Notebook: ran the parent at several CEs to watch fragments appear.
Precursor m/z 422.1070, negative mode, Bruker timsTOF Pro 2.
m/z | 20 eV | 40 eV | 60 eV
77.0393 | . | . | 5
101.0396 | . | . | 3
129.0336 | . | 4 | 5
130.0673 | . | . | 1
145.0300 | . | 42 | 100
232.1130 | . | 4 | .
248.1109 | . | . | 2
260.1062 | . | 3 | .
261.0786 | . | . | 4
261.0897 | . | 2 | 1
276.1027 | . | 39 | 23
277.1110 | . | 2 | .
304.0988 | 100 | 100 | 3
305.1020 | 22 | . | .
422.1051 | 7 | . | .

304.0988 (C19H14NO3-) rules the low-energy spectrum, and 145.0300 (C9H5O2-) rules the high-energy one.
1. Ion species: [M-H]-
2. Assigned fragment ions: 304.0988 C19H14NO3-, 276.1027 C18H14NO2-, 145.0300 C9H5O2-
3. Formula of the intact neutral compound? C23H21NO5S
4. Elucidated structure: CCc1ccc(C2c3c(oc4ccccc4c3=O)C(=O)N2C2CCS(=O)(=O)C2)cc1
